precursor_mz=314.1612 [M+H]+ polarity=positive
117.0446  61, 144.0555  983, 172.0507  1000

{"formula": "C16H19N5O2", "precursor_ion": "C16H20N5O2+", "smiles": "CNC(=O)C1CCCCN1C(=O)c1cccc(-c2ncn[nH]2)c1", "instrument": "Orbitrap ID-X", "collision_energy": "NCE 60"}
